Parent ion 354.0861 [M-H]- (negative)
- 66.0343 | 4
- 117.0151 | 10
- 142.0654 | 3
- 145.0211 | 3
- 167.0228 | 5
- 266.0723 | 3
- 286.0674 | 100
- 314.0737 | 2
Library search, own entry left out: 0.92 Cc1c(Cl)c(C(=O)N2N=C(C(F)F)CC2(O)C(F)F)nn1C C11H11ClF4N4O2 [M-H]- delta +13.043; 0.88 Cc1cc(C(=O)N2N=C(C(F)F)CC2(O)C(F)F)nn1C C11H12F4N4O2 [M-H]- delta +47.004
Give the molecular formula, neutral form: C16H13F4N3O2
Can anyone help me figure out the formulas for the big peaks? 266.0723 C15H9FN3O-, 167.0228 C5H3F4N2-, 66.0343 C4H4N-
Compute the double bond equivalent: 10
Compound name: 3,5-bis(difluoromethyl)-1-[2-(1H-pyrrol-1-yl)benzoyl]-4,5-dihydro-1H-pyrazol-5-ol
Q: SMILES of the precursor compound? O=C(c1ccccc1-n1cccc1)N1N=C(C(F)F)CC1(O)C(F)F
MS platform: Orbitrap ID-X
CE: 30% (normalized)
